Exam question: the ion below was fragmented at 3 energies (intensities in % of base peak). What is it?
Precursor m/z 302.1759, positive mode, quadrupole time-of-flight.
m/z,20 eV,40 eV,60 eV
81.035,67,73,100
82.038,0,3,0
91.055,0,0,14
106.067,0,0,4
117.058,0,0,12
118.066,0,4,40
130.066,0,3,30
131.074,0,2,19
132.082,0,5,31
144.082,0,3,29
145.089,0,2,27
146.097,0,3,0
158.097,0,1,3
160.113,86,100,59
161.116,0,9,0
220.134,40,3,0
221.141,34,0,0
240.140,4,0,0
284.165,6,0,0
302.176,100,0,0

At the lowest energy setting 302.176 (C18H24NO3+) is the base peak; at the highest, 81.035 (C5H5O+) is.
{"adduct": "[M+H]+", "fragments": "221.141 C13H19NO2+, 220.134 C13H18NO2+, 160.113 C11H14N+, 145.089 C10H11N+, 144.082 C10H10N+, 132.082 C9H10N+, 131.074 C9H9N+, 130.066 C9H8N+", "formula": "C18H23NO3", "smiles": "OC(COCc1ccco1)CN1CCCCc2ccccc21"}
